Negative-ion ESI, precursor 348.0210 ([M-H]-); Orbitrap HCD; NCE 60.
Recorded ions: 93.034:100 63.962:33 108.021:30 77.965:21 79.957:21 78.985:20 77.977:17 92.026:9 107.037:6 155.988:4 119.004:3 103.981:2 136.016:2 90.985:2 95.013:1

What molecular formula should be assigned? C12H15NO7S2. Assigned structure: CC1(NS(=O)(=O)c2ccc(O)c(C(=O)O)c2)CCS(=O)(=O)C1.
